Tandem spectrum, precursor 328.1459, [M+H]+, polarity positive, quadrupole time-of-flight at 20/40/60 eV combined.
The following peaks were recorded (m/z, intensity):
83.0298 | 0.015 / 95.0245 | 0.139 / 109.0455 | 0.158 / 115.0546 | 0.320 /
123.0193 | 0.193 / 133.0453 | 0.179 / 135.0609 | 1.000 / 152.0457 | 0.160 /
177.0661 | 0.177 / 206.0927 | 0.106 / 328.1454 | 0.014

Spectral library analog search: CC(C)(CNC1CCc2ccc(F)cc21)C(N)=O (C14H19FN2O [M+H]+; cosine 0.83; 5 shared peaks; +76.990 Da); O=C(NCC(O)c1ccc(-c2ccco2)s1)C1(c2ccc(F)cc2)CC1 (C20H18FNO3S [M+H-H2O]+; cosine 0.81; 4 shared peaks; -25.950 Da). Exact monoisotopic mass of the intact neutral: 327.1383. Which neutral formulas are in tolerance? C18H18FN3O2 (+1.0 ppm), C13H18F5N3O (+5.0 ppm), C10H23ClFN7S (-6.7 ppm), C12H23ClFN3O4 (+7.7 ppm); 40 CHNOPSFCl formulas within 10 ppm. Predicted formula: C18H18FN3O2. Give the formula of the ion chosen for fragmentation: C18H19FN3O2+. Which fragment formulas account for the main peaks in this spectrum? 177.0661 C9H9N2O2+, 135.0609 C9H8F+, 133.0453 C9H6F+, 123.0193 C5H3N2O2+, 115.0546 C9H7+. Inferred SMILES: O=C(c1cnc(OCC2CC2)cn1)N1CCC1c1ccccc1F.
